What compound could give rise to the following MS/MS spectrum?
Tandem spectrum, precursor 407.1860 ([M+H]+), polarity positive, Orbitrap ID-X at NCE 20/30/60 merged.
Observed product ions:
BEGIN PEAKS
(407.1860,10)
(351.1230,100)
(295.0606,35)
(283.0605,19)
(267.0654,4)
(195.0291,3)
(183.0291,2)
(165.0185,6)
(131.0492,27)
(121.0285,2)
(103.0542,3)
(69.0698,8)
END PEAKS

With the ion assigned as [M+H]+, the free molecule has mass 407.1860 - 1.0073 = 406.1787.
Even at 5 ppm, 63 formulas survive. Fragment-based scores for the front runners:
C25H26O5 +1.7 ppm, 100%
C23H28F2O2S +2.3 ppm, 100%
C15H24F2N6O5 +2.7 ppm, 100%
Candidate C25H26O5 preferred (+1.7 ppm, RDBE 13); candidates such as C23H28F2O2S achieve the same coverage only with more heteroatom kinds.
What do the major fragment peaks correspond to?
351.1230 C21H19O5+, loss of butene (C4H8)
295.0606 C17H11O5+, loss of C8H16
283.0605 C16H11O5+, loss of C9H16
267.0654 C16H11O4+, loss of C9H16O
69.0698 C5H9+, loss of C20H18O5; prenyl cation
Fragments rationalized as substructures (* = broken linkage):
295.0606 *Cc1cc(-c2coc3c(C*)c(O)cc(O)c3c2=O)ccc1O
The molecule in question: isolupalbigenin (C25H26O5), SMILES CC(C)=CCc1cc(-c2coc3c(CC=C(C)C)c(O)cc(O)c3c2=O)ccc1O.
Most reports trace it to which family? Fabaceae
